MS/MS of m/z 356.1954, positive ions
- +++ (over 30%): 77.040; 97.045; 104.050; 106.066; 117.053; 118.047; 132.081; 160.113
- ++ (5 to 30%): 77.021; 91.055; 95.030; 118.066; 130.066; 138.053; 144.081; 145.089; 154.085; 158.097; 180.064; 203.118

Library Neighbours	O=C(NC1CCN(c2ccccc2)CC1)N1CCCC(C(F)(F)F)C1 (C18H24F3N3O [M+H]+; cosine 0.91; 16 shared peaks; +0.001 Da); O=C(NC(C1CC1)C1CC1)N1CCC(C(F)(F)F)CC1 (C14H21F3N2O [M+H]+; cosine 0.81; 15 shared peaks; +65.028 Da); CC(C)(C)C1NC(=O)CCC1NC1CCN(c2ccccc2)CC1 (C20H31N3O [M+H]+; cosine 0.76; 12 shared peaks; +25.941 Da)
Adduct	[M+H]+
Candidate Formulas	C13H22FN9O2 (+0.2 ppm), C18H24F3N3O (+2.7 ppm), C20H25N3O3 (-4.1 ppm), C18H30ClN3S (+9.1 ppm); 41 CHNOPSFCl formulas within 10 ppm
Formula	C18H24F3N3O
Fragments	180.064 C7H9F3NO+; 154.085 C6H11F3N+; 145.089 C10H11N+; 138.053 C5H7F3N+; 118.066 C8H8N+; 118.047 C5H6F2N+; 117.053 C6H7F2+; 77.021 C3H3F2+
Smiles	O=C(NC1CCN(c2ccccc2)CC1)N1CCC(C(F)(F)F)CC1
Instrument	Bruker timsTOF Pro 2
Collision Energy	60 eV
